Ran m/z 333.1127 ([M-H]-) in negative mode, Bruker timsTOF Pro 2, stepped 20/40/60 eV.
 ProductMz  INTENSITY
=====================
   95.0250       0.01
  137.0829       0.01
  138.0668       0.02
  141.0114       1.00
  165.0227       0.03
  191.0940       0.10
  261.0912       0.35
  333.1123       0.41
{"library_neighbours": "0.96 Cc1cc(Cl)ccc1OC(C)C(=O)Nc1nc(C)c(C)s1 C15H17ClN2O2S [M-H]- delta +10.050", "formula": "C16H19ClN4O2", "precursor_ion": "C16H18ClN4O2-", "rdbe": "9", "smiles": "Cc1ccc(Cl)c(OC(C)C(=O)Nc2nnc3n2CCCC3)c1"}
